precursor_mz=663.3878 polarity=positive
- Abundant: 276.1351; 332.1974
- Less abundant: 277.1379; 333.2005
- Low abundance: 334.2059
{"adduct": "[2M+H]+", "formula": "C18H25N3O3", "smiles": "c1cc(C(=O)OC(C)(C)C)ccc1CNc1nnc(C(C)(C)C)o1", "instrument": "Bruker timsTOF Pro 2", "collision_energy": "40 eV", "ccs": "271.9"}
